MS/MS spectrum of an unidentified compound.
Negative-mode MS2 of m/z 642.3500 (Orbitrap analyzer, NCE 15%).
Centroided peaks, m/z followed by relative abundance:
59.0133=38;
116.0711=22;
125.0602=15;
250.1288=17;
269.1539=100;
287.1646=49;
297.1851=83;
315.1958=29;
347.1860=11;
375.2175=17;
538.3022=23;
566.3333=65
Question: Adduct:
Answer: [M+HCOO]-
Question: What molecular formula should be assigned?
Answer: C31H51NO10
Question: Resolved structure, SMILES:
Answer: CCC1OC(=O)CC(O)C(C)C(OC2OC(C)C(O)C(N(C)C)C2O)C(CC=O)CC(C)C(=O)C=CC(C)=CC1CO
Question: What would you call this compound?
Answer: Mycaminosyltylonolide
